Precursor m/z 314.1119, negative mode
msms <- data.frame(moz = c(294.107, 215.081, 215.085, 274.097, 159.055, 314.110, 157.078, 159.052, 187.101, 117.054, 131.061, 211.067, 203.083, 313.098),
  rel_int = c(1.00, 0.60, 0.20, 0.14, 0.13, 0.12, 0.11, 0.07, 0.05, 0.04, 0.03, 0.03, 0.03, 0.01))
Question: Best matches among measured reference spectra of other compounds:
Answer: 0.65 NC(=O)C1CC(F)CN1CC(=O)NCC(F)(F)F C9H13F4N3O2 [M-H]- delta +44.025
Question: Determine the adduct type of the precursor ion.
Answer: [M-H]-
Question: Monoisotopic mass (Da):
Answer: 315.1195
Question: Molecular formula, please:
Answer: C14H16F3N3O2
Question: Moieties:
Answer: amide, lactam, aniline nitrogen, benzene ring, trifluoromethyl
Question: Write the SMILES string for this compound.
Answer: Cc1cccc(NC2CCN(CC(F)(F)F)C2=O)c1C(N)=O
Question: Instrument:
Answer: Bruker timsTOF Pro 2
Question: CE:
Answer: 20 eV
Question: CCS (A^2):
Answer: 168.2
